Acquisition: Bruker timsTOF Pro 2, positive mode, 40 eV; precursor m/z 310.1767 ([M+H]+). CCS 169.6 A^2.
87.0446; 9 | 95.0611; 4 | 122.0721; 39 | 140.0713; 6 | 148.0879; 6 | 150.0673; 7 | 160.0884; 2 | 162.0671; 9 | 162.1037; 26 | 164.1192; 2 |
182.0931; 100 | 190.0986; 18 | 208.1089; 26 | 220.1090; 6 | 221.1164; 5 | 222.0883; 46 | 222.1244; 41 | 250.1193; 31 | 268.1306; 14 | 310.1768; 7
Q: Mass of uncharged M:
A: 309.1689
Q: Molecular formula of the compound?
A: C15H23N3O4
Q: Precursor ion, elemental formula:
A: C15H24N3O4+
Q: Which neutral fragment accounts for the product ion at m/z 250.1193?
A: C3H8O
Q: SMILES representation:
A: COC(=O)C1CCn2c(nnc2C2(OC(C)C)CCOC2)C1
